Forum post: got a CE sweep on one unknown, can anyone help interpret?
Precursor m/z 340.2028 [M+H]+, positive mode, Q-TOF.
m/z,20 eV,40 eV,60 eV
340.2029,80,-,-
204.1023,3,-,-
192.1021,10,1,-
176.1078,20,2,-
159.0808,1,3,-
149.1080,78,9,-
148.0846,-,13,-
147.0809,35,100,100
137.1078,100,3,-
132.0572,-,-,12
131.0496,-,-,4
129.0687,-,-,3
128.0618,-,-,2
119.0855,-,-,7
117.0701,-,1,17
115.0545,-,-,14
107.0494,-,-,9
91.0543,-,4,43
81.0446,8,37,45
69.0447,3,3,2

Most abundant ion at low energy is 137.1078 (C8H13N2+); at high energy it is 147.0809 (C10H11O+).
Main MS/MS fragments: 192.1021 C11H14NO2+, 176.1078 C11H14NO+, 149.1080 C9H13N2+, 147.0809 C10H11O+, 137.1078 C8H13N2+, 132.0572 C7H6N3+, 117.0701 C9H9+, 115.0545 C9H7+
State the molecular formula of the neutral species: C20H25N3O2
Molecular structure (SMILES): c1cc2c(c(OC)c1)C(C(=O)NCc1cnn(CC3CCC3)c1)CC2
